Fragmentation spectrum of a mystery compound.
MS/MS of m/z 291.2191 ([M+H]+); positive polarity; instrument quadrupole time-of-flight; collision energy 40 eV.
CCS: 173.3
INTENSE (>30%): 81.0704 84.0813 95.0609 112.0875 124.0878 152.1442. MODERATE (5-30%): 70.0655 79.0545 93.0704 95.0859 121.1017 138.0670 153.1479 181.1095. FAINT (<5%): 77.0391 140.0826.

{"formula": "C16H26N4O", "smiles": "Cc1n[nH]c(C)c1NC(=O)CN1CCCC1C1CCCC1"}
